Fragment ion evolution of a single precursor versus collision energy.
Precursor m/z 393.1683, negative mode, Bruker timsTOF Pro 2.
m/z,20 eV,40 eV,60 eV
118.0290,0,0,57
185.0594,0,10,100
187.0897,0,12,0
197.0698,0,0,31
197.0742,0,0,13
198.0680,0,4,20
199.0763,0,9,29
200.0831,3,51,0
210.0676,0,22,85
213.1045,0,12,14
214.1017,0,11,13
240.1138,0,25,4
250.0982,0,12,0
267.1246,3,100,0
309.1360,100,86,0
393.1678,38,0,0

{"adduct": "[M-H]-", "fragments": "309.1360 C17H17N4O2-, 267.1246 C15H15N4O-, 250.0982 C15H12N3O-, 240.1138 C14H14N3O-, 213.1045 C13H13N2O-, 210.0676 C12H8N3O-, 200.0831 C11H10N3O-, 198.0680 C11H8N3O-", "formula": "C20H22N6O3", "smiles": "COc1ccc(-c2nccc(N3CCC(NC(C)=O)(c4nc(C)no4)C3)n2)cc1"}
